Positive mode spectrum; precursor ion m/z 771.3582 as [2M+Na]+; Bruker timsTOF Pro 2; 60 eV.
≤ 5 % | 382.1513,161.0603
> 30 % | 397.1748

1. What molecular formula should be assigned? C20H26N2O5
2. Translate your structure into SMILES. C1CC2(CCO1)CN(C(=O)NCc1oc3ccccc3c1OC)CC(C)O2
